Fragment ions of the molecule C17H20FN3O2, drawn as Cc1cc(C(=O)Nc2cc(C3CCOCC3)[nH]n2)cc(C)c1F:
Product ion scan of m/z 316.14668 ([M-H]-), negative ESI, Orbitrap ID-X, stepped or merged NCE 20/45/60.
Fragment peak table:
123.06099 28 C8H8F-
147.04315 52 C7H5N3O-
162.06660 451 C8H8N3O-
174.06661 97 C9H8N3O-
192.07714 610 C9H10N3O2-
316.14648 999 C17H19FN3O2-
